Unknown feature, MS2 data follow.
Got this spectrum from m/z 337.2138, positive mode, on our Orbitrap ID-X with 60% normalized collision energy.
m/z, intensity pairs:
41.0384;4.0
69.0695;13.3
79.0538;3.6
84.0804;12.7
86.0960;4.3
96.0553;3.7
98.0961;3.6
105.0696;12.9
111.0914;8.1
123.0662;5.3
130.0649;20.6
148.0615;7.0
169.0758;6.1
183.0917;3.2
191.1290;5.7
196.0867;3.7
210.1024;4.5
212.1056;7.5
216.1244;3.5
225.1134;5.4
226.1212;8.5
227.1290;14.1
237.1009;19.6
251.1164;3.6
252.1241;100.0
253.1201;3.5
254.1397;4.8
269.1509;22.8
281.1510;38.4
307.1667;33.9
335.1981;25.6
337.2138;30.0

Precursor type [M+H]+; M(neutral) = 337.2138 - 1.0073 = 336.2065 Da.
At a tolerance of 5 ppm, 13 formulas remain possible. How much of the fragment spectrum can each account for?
C19H24N6 +0.8 ppm, 100%
C16H33FN2S2 -1.2 ppm, 81%
C15H29FN2O5 +1.4 ppm, 81%
C11H28N8O2S +2.8 ppm, 84%
Preferred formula C19H24N6 -- +0.8 ppm, RDBE 11, strongest fragment support.
Main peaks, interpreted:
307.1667 C17H19N6+, loss of C2H6
281.1510 C15H17N6+, loss of C4H8
269.1509 C14H17N6+, loss of C5H8
252.1241 C14H14N5+, loss of piperidine (C5H11N)
237.1009 C13H11N5+, loss of C6H14N
105.0696 C8H9+, loss of C11H16N6
69.0695 C5H9+, loss of C14H16N6
Parts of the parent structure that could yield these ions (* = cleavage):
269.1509 *N(*)c1nc(Nc2ccc(C)cc2C)c2cnn(C)c2n1
252.1241 *c1nc(Nc2ccc(C)cc2C)c2cnn(C)c2n1
105.0696 *c1ccc(C)cc1C
69.0695 *CCCCC*
Formula C19H24N6 - structure Cc1ccc(Nc2nc(N3CCCCC3)nc3c2cnn3C)c(C)c1.
